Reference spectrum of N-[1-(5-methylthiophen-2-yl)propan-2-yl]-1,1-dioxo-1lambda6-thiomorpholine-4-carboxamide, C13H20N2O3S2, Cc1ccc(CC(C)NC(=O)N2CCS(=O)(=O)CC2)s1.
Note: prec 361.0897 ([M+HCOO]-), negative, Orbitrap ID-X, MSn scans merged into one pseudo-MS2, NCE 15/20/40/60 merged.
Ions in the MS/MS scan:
above 30% of base peak | 44.9977; 63.9624 [O2S-]; 134.0279 [C4H8NO2S-]; 315.0843 [C13H19N2O3S2-]
5-30% | 41.9983 [CNO-]; 64.9702 [HO2S-]
below 5% | 59.0248 [CH3N2O-]; 70.0661 [C4H8N-]; 85.0407 [C3H5N2O-]; 223.0909 [C11H15N2OS-]
